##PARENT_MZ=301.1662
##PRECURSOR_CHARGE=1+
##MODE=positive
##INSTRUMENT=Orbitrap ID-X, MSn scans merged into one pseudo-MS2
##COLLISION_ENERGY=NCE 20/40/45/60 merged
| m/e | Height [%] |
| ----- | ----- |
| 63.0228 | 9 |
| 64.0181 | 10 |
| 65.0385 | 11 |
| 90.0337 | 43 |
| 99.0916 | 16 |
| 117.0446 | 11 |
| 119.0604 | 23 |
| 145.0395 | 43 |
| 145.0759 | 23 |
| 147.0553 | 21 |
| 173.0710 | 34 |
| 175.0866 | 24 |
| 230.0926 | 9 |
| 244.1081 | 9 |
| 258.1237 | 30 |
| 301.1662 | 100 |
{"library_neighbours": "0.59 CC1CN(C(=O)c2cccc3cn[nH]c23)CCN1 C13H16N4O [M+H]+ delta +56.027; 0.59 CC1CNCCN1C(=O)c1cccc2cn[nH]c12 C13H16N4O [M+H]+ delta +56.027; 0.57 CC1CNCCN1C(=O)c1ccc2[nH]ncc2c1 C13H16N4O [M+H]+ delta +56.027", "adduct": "[M+H]+", "neutral_mass": "300.1586", "candidate_formulas": "C16H20N4O2 (+1.0 ppm), C9H20N10S (-1.3 ppm), C16H28OS2 (+2.6 ppm), C8H24N6O4S (+3.2 ppm), C11H21ClN8 (+3.8 ppm); 12 CHNOPSFCl formulas within 5 ppm", "formula": "C16H20N4O2", "rdbe": "9", "name": "1-ETHYL-3-(4-METHYLPIPERAZINE-1-CARBONYL)-1,2-DIHYDROQUINOXALIN-2-ONE", "smiles": "CCn1c(=O)c(C(=O)N2CCN(C)CC2)nc2ccccc21"}
